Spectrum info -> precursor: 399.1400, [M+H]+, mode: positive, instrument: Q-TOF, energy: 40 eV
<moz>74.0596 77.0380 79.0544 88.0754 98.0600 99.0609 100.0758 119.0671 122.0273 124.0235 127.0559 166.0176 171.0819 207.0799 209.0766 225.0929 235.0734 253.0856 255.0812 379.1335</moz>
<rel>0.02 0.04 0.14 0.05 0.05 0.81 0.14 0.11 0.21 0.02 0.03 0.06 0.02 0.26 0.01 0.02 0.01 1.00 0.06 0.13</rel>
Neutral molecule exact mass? 398.1323. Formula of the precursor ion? C15H25F2N2O6S+. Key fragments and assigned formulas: 379.1335 C15H24FN2O6S+, 207.0799 C7H15N2O3S+, 166.0176 C4H8NO4S+, 122.0273 C3H8NO2S+, 119.0671 C6H9F2+, 100.0758 C5H10NO+, 99.0609 C6H8F+, 79.0544 C6H7+. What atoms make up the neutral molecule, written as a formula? C15H24F2N2O6S. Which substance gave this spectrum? 2-(N-{[4-(4,4-difluorocyclohexanecarbonyl)morpholin-2-yl]methyl}methanesulfonamido)acetic acid. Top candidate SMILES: CS(=O)(=O)N(CC(=O)O)CC1CN(C(=O)C2CCC(F)(F)CC2)CCO1.
